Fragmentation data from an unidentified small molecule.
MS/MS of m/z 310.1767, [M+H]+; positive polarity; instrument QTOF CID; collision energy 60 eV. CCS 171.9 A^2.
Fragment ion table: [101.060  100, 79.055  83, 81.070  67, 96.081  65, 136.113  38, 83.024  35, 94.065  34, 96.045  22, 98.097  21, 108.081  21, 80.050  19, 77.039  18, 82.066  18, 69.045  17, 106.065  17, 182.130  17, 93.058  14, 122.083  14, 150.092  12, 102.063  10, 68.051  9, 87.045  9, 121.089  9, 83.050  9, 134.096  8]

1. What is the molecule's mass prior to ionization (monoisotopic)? 309.1689
2. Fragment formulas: 136.113 C9H14N+, 101.060 C5H9O2+, 96.081 C6H10N+, 81.070 C6H9+, 79.055 C6H7+
3. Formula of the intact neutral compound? C15H23N3O4
4. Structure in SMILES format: Cc1noc(C2(C)CCN(C(=O)C3OCCOC3C)CC2)n1
